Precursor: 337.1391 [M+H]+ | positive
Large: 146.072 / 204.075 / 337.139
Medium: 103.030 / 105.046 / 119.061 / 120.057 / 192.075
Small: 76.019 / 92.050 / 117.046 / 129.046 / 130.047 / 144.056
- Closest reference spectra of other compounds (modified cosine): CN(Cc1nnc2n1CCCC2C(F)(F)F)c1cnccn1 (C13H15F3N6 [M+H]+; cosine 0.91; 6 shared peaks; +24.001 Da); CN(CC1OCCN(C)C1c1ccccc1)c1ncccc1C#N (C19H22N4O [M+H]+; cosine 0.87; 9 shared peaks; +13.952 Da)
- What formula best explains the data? C15H15F3N6
- Major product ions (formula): 204.075 C8H9F3N3+, 192.075 C7H9F3N3+, 146.072 C8H8N3+, 120.057 C6H6N3+, 119.061 C7H7N2+, 105.046 C6H5N2+, 103.030 C6H3N2+
- Please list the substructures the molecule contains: nitrile; pyridine; trifluoromethyl
- Write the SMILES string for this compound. CN(Cc1nnc2n1CCCC2C(F)(F)F)c1ccc(C#N)cn1
- Instrument: Bruker timsTOF Pro 2
- CE: 20/40/60 eV combined
- Collision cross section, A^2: 175.7
